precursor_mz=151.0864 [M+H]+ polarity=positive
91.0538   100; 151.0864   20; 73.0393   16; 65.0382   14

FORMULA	C8H10N2O
CLASS	Benzenoids > Benzene and substituted derivatives
NAME	Benzylurea
SMILES	c1cccc(CNC(N)=O)c1
INSTRUMENT	Orbitrap ID-X
COLLISION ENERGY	stepped or merged NCE 15/20/60
